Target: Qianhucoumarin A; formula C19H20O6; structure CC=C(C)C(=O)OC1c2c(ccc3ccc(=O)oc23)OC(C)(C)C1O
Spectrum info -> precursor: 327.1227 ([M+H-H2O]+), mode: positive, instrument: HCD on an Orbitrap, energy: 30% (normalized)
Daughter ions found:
55.0541 (48), 83.0489 (100), 215.0704 (3), 227.0704 (31)
